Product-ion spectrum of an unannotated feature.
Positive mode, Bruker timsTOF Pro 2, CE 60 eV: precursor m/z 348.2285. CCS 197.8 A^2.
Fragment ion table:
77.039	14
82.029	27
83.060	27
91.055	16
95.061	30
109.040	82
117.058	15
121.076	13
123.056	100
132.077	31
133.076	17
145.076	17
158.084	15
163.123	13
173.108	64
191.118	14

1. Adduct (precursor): [M+H]+
2. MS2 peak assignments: 173.108 C11H13N2+, 123.056 C6H7N2O+, 109.040 C5H5N2O+, 95.061 C5H7N2+, 83.060 C4H7N2+
3. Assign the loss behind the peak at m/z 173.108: C8H17NO3
4. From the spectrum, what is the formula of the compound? C19H29N3O3
5. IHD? 7
6. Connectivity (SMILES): Cn1cc(C(=O)NC2CCOC3(CCOC3)C2)c(C2CCCCC2)n1
